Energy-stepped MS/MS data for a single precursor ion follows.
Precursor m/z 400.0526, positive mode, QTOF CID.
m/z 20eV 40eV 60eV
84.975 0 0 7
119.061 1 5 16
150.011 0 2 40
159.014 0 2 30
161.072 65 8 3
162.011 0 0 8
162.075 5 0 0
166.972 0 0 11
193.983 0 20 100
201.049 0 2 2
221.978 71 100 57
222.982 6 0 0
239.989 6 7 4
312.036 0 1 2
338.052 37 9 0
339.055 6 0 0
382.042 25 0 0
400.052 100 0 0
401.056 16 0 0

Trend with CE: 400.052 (C19H15ClN3O3S+) dominant early, 193.983 (C9H5ClNS+) dominant late.
{"adduct": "[M+H]+", "fragments": "382.042 C19H13ClN3O2S+, 338.052 C18H13ClN3S+, 221.978 C10H5ClNOS+, 193.983 C9H5ClNS+, 161.072 C9H9N2O+, 159.014 C9H5NS+, 119.061 C7H7N2+", "formula": "C19H14ClN3O3S", "smiles": "c1cc(Cl)cc(-c2nc(C(=O)Nc3ccccc3N3CCOC3=O)cs2)c1"}
